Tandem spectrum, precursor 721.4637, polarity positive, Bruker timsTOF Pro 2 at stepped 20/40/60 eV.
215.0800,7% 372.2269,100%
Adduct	[2M+Na]+
Neutral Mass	349.2365
Formula	C19H31N3O3
Fragments	372.2269 C19H31N3NaO3+, 215.0800 C10H12N2NaO2+
Smiles	Cc1nc(C(C)(C)C)[nH]c(=O)c1C(=O)NCCOC1CCCCC1C
